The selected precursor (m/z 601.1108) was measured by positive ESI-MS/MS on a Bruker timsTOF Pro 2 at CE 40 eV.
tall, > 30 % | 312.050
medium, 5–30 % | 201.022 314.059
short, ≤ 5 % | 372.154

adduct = [2M+Na]+
formula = C11H15NO6S
name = 3-(3,4-dimethoxybenzenesulfonamido)propanoic acid
smiles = C(CNS(=O)(=O)c1ccc(OC)c(OC)c1)C(=O)O
